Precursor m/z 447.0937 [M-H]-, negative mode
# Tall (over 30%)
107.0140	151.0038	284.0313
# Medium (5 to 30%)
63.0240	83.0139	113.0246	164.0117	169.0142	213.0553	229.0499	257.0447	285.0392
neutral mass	448.1006
candidate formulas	C21H20O11 (+0.9 ppm), C21H19F3N4S2 (+1.5 ppm), C22H16N4O7 (-2.1 ppm); 177 CHNOPSFCl formulas within 5 ppm
formula	C21H20O11
precursor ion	C21H19O11-
fragments	285.0392 C15H9O6-, 284.0313 C15H8O6-, 257.0447 C14H9O5-, 151.0038 C7H3O4-, 113.0246 C5H5O3-, 107.0140 C6H3O2-, 83.0139 C4H3O2-, 63.0240 C5H3-
np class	Shikimates and Phenylpropanoids / Flavonoids / Flavonols
smiles	O=c1c(OC2OC(CO)C(O)C(O)C2O)c(-c2ccc(O)cc2)oc2cc(O)cc(O)c12
reported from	Camellia sinensis, Phaseolus vulgaris, Ginkgo biloba and others
instrument	Orbitrap ID-X
collision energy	NCE 60
